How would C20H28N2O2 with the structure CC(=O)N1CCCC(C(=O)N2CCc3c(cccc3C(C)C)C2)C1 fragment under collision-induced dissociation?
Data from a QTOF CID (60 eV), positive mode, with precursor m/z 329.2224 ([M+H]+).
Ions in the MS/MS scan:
112.077:100[C6H10NO+] 84.082:93[C5H10N+] 159.117:9[C12H15+] 105.071:9[C8H9+] 131.086:8[C10H11+] 119.086:8[C9H11+] 147.118:8[C11H15+] 144.094:7[C11H12+] 117.071:6[C9H9+] 176.145:5[C12H18N+] 129.070:5[C10H9+] 91.055:4[C7H7+] 126.092:4[C7H12NO+] 134.098:3[C9H12N+]
